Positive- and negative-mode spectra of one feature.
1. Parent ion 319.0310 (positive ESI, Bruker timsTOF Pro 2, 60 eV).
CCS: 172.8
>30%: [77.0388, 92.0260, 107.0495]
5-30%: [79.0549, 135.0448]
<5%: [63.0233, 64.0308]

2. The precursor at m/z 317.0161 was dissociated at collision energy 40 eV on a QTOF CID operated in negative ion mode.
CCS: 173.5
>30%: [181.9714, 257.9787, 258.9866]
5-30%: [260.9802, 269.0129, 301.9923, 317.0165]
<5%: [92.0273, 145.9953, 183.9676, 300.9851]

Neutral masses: 318.0237 from 319.0310 as [M+H]+; 318.0234 from 317.0161 as [M-H]-.
Formula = C15H11ClN2O2S
Fragments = from the [M-H]- precursor, 301.9923 C14H7ClN2O2S-; 300.9851 C14H6ClN2O2S-; 181.9714 C7H3ClN2S-
Smiles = COc1cccc(C(=O)Nc2nc3ccc(Cl)cc3s2)c1
